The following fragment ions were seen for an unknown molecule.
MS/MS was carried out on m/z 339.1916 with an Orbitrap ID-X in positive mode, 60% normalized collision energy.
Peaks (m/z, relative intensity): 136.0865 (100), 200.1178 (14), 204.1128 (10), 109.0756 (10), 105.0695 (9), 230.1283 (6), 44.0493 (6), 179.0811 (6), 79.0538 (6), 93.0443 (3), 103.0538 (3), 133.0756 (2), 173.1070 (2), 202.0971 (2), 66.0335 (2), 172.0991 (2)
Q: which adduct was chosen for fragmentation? [M+H]+
Give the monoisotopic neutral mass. 338.1855
Which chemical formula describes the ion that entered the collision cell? C18H23N6O+
Which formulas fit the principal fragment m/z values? 230.1283 C13H16N3O+; 204.1128 C11H14N3O+; 200.1178 C12H14N3+; 136.0865 C7H10N3+; 44.0493 C2H6N+
Give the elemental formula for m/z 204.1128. C11H14N3O+
What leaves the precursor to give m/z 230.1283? C5H7N3
State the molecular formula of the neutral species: C18H22N6O
Rings/DBs: 11
Annotated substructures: amide, piperazine, pyrimidine
In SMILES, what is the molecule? N1(C(=O)c2cc3c(nn2)CCCC3)CCN(c2ncncc2C)CC1
Known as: 3-(4-(5-Methylpyrimidin-4-yl)piperazine-1-carbonyl)-5,6,7,8-tetrahydrocinnoline
